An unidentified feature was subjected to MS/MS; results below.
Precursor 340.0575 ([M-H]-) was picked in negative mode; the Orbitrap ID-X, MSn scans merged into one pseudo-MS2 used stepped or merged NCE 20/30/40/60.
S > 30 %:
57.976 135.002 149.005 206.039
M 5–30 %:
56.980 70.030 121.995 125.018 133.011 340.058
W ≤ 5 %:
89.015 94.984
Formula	C17H15N3OS2
Smiles	c1cccc2sc(C(C)(O)CNc3nc4cnccc4s3)cc12
Name	2-(1-benzothiophen-2-yl)-1-({[1,3]thiazolo[4,5-c]pyridin-2-yl}amino)propan-2-ol
